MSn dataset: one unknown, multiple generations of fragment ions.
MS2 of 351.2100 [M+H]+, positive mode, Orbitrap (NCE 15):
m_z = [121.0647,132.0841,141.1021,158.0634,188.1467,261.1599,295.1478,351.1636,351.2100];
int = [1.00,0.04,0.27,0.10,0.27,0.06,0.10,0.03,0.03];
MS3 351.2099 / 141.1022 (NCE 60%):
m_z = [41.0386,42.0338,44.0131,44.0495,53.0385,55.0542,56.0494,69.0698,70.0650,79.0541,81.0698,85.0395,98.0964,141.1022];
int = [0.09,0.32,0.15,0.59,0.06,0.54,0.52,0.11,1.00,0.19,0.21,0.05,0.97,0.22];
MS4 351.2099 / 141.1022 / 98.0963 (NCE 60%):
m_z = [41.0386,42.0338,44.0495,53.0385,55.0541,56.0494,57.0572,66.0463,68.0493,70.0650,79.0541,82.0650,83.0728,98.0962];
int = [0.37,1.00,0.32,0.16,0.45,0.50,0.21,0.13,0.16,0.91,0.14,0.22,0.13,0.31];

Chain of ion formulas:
C19H31N2O2S+, minus C12H18OS gives C7H13N2O+, minus CHNO gives C6H12N+
1. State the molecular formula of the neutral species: C19H30N2O2S
2. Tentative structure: COc1ccc(CNC(=O)N2CCCCC2CSC(C)(C)C)cc1
